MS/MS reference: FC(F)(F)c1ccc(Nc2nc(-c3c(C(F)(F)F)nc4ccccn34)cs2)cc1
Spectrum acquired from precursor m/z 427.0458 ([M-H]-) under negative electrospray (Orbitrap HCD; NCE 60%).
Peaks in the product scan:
165.027 (8, C8H3F2N2-), 185.033 (100, C8H4F3N2-), 220.999 (2, C10H3F2N2S-), 241.005 (8, C10H4F3N2S-)
